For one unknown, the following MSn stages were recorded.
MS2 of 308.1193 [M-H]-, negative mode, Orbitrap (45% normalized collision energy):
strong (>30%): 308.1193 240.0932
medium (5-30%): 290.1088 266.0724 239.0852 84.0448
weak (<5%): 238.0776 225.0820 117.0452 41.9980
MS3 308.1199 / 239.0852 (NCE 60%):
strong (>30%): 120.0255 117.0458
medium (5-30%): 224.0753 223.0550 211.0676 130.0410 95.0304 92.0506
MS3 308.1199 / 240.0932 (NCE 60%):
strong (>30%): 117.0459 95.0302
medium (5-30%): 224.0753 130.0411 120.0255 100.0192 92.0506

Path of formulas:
C18H15FN3O-, minus C4H5O gives C14H10FN3-
C18H15FN3O-, minus C4H4O gives C14H11FN3-
Question: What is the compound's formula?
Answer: C18H16FN3O
Question: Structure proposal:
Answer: C(=O)(Nc1c(-c2ccc(F)cc2)nc2cc(C)ccn12)C1CC1
Question: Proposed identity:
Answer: N-[2-(4-fluorophenyl)-7-methylimidazo[1,2-a]pyridin-3-yl]cyclopropanecarboxamide
